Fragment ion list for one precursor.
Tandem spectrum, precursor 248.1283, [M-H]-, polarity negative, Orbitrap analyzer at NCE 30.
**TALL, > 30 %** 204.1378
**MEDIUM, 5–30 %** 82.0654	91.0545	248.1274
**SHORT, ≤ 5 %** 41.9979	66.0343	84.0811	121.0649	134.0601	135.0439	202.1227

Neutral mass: 249.1365. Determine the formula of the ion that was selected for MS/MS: C14H18NO3-. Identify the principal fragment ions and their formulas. 204.1378 C13H18NO-, 134.0601 C8H8NO-, 91.0545 C7H7-, 82.0654 C5H8N-. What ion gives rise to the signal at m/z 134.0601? C8H8NO-. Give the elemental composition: C14H19NO3. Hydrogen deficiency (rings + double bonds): 6. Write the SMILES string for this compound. Cc1cccc(C(=O)NC(CC(C)C)C(=O)O)c1.
